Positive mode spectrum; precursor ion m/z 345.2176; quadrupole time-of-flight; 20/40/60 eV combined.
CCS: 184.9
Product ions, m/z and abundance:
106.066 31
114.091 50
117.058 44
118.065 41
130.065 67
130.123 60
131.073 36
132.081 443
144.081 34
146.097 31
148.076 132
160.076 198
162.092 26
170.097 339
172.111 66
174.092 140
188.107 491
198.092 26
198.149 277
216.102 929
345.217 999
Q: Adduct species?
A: [M+H]+
Q: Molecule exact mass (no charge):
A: 344.2100
Q: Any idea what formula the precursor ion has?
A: C20H29N2O3+
Q: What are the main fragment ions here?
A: 216.102 C13H14NO2+; 198.149 C11H20NO2+; 188.107 C12H14NO+; 170.097 C12H12N+; 132.081 C9H10N+
Q: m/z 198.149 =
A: C11H20NO2+
Q: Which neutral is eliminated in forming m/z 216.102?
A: C7H15NO
Q: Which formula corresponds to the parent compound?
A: C20H28N2O3
Q: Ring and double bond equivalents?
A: 8
Q: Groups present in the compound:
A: amide; lactam; benzene ring
Q: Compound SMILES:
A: CCN(CC1CCOC1)C(=O)CCCN1C(=O)CCc2ccccc21
Q: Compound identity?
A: N-ethyl-4-(2-oxo-1,2,3,4-tetrahydroquinolin-1-yl)-N-[(oxolan-3-yl)methyl]butanamide
